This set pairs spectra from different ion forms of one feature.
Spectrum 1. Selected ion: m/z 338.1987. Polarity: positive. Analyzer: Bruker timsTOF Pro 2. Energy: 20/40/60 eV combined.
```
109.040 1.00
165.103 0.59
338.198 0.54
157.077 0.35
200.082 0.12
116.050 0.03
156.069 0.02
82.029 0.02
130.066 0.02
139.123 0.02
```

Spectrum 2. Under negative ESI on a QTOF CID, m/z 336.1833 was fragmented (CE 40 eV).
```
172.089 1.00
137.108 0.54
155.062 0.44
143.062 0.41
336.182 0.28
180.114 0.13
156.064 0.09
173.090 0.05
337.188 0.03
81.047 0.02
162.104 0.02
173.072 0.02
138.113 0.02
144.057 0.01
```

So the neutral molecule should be 337.1914 from 338.1987 as [M+H]+, 337.1906 from 336.1833 as [M-H]-.
formula	C19H23N5O
fragments	from the [M-H]- precursor, 180.114 C9H14N3O-; 172.089 C10H10N3-; 155.062 C10H7N2-; 143.062 C9H7N2-; 137.108 C8H13N2-
name	N-{[2-(1H-imidazol-2-yl)phenyl]methyl}-5-methyl-1-(2-methylpropyl)-1H-pyrazole-4-carboxamide
smiles	Cc1c(C(=O)NCc2ccccc2-c2ncc[nH]2)cnn1CC(C)C
